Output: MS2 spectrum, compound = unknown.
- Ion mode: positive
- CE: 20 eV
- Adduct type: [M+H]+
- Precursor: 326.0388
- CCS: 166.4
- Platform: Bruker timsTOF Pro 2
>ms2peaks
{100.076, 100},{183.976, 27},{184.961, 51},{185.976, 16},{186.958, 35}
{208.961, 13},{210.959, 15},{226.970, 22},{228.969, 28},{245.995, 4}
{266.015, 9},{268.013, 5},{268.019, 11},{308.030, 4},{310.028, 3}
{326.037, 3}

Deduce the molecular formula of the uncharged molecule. C14H16BrNO3. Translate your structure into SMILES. C=CCCC(=O)NC(CC(=O)O)c1ccc(Br)cc1.
